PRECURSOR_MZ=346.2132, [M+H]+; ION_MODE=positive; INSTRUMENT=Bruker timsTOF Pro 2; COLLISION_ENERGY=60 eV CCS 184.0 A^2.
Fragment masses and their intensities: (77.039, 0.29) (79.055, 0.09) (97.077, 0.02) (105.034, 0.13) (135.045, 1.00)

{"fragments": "135.045 C8H7O2+; 105.034 C7H5O+; 77.039 C6H5+", "diagnostic_ions": "135.045 = methylenedioxybenzyl or methoxybenzoyl; 77.039 = phenyl", "formula": "C19H27N3O3", "smiles": "CC(NC(=O)CN1CCN(Cc2ccc3c(c2)OCO3)CC1)C1CC1"}
